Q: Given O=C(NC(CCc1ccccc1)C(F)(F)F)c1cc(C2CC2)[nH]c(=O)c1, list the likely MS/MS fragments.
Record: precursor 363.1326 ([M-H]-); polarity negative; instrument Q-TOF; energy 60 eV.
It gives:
30-100%: 68.996 [CF3-]	106.067 [C7H8N-]	132.045 [C8H6NO-]	134.062	143.050	159.057	183.055 [C11H7N2O-]	217.044	231.056
5-30%: 116.050 [C8H6N-]	211.050	212.058
CCS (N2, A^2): 194.1
